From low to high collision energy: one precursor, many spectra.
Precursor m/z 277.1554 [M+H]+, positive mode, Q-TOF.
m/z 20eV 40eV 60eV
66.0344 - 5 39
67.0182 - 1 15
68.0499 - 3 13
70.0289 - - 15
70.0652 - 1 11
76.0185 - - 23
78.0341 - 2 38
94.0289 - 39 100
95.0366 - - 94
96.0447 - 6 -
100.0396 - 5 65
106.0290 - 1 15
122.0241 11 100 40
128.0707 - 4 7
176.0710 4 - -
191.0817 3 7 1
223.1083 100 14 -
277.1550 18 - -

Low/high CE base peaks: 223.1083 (C11H15N2O3+) / 94.0289 (C5H4NO+).
{"fragments": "223.1083 C11H15N2O3+; 122.0241 C6H4NO2+; 106.0290 C6H4NO+; 100.0396 C4H6NO2+; 95.0366 C5H5NO+; 94.0289 C5H4NO+; 78.0341 C5H4N+; 76.0185 C5H2N+", "formula": "C15H20N2O3", "smiles": "COC1CCN(C(=O)c2ccnc(OC3CCC3)c2)C1"}
